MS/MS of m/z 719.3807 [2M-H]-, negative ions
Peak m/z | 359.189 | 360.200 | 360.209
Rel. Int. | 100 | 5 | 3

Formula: C22H24N4O
Instrument: Bruker timsTOF Pro 2
Collision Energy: 40 eV
Ccs: 282.4
